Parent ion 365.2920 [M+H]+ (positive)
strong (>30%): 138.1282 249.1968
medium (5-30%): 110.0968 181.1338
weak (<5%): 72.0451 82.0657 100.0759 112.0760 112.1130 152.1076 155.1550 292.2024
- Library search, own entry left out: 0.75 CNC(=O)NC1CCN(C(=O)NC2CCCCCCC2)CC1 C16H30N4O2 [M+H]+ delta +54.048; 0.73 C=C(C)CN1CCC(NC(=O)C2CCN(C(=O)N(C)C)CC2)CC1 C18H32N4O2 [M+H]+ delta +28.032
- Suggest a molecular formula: C20H36N4O2
- In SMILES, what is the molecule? CCN(CC)C(=O)N1CCC(C(=O)N2CCC3(CCNCC3)CC2)CC1
- Instrument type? Bruker timsTOF Pro 2
- Energy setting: 60 eV
- Collision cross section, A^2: 192.2
